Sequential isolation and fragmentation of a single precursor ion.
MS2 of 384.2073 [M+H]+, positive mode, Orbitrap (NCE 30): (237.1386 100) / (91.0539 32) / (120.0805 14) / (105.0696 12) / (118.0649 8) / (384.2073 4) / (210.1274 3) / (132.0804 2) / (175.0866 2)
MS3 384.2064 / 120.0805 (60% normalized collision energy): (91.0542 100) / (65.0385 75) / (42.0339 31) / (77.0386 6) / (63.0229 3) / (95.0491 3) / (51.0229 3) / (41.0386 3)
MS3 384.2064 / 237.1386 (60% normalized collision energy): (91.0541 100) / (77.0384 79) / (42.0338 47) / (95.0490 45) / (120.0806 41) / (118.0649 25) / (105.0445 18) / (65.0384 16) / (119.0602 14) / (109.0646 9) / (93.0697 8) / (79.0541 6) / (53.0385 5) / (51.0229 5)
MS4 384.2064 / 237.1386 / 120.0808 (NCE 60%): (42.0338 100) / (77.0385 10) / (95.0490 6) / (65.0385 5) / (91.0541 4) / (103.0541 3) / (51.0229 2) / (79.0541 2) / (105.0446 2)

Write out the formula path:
C25H26N3O+, minus C17H16N2O gives C8H10N+
C25H26N3O+, minus C9H9NO gives C16H17N2+, minus C8H7N gives C8H10N+
FORMULA: C25H25N3O
SMILES: CC(=NN1C(=O)CN(Cc2ccccc2)C1c1ccc(C)cc1)c1ccccc1
